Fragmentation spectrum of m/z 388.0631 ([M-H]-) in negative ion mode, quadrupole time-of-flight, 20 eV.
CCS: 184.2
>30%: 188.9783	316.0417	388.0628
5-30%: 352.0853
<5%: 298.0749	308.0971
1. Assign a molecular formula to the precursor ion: C16H19ClNO6S-
2. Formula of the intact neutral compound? C16H20ClNO6S
3. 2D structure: CS(=O)(=O)c1ccc(Cl)c(C(=O)N(CCC(=O)O)C2CCOCC2)c1
